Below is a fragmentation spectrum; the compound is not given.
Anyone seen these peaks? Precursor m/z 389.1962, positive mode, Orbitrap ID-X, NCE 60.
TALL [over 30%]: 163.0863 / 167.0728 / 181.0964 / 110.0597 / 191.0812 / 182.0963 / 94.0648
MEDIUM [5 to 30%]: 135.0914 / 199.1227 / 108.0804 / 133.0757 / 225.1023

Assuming [M+H]+, what neutral mass results? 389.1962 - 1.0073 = 388.1889 Da.
Got 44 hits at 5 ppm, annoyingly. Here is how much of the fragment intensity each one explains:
C15H28N6O4S -0.9 ppm, 84%
C13H22F2N10O2 -1.6 ppm, 92%
C23H24N4O2 -2.6 ppm, 100%
C14H26FN8O2P -2.9 ppm, 100%
C15H26ClFN8O -3.3 ppm, 87%
Fragment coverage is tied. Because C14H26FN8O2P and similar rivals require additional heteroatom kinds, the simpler C23H24N4O2 is chosen (-2.6 ppm; RDBE 14).
With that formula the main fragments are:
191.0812 C10H11N2O2+, loss of C13H14N2
182.0963 C13H12N+, loss of C10H13N3O2
167.0728 C12H9N+, loss of C11H16N3O2
163.0863 C9H11N2O+, loss of C14H14N2O
94.0648 C6H8N+, loss of C17H17N3O2
Correct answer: Cc1ccc(Cc2ccccn2)cc1NC(=O)c1cncc(N2CCOCC2)c1 with formula C23H24N4O2
